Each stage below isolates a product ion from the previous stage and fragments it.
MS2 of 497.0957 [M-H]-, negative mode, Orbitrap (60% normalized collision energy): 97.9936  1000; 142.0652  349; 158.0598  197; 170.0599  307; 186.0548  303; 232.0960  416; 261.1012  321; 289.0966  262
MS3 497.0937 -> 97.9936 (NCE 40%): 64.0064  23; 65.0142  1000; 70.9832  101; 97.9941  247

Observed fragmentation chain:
C23H21N4O5S2- -(C20H19N2O5S)-> C3H2N2S-
formula	C23H22N4O5S2
smiles	CCOC(=O)C1(C)C=C(Nc2ccc(S(=O)(=O)Nc3nccs3)cc2)C(=O)N1c1ccccc1
